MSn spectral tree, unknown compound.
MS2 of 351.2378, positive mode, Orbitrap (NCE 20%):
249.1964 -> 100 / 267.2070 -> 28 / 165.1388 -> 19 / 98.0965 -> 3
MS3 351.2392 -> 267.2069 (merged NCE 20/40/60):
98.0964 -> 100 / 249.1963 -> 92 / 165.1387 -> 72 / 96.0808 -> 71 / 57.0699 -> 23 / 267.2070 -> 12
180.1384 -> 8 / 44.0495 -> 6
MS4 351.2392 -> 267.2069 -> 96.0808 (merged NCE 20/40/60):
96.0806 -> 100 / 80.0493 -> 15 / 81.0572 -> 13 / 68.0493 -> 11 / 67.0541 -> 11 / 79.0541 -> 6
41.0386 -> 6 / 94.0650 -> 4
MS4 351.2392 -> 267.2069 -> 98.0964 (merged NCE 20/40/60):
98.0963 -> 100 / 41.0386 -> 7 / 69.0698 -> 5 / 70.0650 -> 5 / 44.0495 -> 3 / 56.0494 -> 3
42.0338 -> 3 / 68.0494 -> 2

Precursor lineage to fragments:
C18H31N4O3+ -(C3H4N2O)-> C15H27N2O2+ -(C9H17NO2)-> C6H10N+
C18H31N4O3+ -(C3H4N2O)-> C15H27N2O2+ -(C9H15NO2)-> C6H12N+
Q: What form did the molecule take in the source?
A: [M+H]+
Q: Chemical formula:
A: C18H30N4O3
Q: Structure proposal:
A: Cc1noc(C2CC(O)CN2CC2CCN(C(=O)CC(C)C)CC2)n1
